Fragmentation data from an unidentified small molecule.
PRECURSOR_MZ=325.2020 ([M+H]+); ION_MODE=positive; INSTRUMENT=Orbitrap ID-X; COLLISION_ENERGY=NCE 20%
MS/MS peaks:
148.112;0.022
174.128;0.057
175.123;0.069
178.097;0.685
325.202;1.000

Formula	C19H24N4O
Smiles	O=c1c(N2CCN(CCc3ccccc3)CC2)nccn1C1CC1
